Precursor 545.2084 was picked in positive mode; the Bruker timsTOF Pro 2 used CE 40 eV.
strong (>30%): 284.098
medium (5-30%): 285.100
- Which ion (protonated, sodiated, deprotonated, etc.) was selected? [2M+Na]+
- exact_mass_neutral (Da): 261.1089
- From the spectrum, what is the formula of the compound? C11H14F3N3O
- Elemental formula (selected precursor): C22H28F6N6NaO2+
- Product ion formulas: 284.098 C11H14F3N3NaO+
